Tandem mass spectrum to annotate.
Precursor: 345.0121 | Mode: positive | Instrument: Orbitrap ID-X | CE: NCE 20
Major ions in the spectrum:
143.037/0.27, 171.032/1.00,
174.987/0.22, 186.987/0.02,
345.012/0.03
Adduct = [M+H]+
Formula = C12H14BrClN4O
Smiles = Cc1c(Br)c(C)nn1C(=O)Cn1nc(C)c(Cl)c1C
